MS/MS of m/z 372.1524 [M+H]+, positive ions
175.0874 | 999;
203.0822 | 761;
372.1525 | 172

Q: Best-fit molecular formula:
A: C20H19F2N3O2
Q: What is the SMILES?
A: CCn1c(=O)n(CC(=O)N2CCc3c(F)ccc(F)c3C2)c2ccccc21
Q: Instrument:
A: Bruker timsTOF Pro 2
Q: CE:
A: 20 eV
Q: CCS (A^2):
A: 185.4
